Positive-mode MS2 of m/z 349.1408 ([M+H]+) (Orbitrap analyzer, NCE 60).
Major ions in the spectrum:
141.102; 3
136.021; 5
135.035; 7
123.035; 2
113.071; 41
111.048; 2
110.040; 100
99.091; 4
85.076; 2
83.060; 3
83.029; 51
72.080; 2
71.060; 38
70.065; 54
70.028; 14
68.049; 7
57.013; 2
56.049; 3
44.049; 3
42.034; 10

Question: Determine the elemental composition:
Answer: C15H17FN6O3
Question: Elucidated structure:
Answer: CCOC(=O)N1CCN(C(=O)c2nnn(-c3ccc(F)cc3)n2)CC1
